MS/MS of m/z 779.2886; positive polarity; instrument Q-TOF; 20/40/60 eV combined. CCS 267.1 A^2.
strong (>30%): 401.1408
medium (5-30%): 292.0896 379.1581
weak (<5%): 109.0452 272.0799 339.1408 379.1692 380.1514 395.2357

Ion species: [2M+Na]+. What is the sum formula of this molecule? C18H20F2N4O3. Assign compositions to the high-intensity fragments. 292.0896 C14H12F2N3O2+. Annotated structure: Cc1ccc(NC(=O)c2cnn(C)c2C(F)F)cc1C(=O)N1CCOCC1.
